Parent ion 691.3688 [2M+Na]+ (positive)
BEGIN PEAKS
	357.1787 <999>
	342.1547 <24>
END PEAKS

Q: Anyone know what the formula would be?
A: C18H26N2O4
Q: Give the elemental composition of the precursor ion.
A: C36H52N4NaO8+
Q: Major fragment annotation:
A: 357.1787 C18H26N2NaO4+
Q: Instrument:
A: Bruker timsTOF Pro 2
Q: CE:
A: 20/40/60 eV combined
Q: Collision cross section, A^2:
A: 260.0
